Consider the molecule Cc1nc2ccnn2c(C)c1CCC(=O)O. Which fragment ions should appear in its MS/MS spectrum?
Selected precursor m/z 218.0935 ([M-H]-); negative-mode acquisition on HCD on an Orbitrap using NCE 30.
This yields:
- above 30% of base peak: 174.1029 [C10H12N3-]
- 5-30%: 146.0717 [C8H8N3-] 200.0822 [C11H10N3O-] 158.0717 [C9H8N3-]
- below 5%: 218.0928 [C11H12N3O2-] 159.0794 [C9H9N3-]
